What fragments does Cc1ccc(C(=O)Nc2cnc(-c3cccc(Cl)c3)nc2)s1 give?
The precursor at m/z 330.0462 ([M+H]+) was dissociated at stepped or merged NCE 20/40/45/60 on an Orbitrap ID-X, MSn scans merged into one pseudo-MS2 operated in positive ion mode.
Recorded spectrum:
MAJOR (>30%): m/z 53.039 125.005 232.027 330.046
MODERATE (5-30%): m/z 44.979 97.011 116.049 141.045 168.056 179.037 206.048 207.032
